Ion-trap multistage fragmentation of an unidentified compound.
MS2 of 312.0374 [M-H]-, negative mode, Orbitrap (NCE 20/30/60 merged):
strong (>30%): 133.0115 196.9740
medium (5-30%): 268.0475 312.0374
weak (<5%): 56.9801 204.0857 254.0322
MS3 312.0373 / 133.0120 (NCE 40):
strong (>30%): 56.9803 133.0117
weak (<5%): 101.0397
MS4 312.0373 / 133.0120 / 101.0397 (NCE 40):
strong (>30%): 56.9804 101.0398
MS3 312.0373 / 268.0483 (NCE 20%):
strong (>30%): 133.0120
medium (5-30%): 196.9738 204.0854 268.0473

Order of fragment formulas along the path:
C13H14NO4S2-, minus C5H9NO4S gives C8H5S-, minus S gives C8H5-
C13H14NO4S2-, minus CO2 gives C12H14NO2S2-
{"formula": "C13H15NO4S2", "smiles": "CCCN(CC(=O)O)S(=O)(=O)c1csc2ccccc12"}
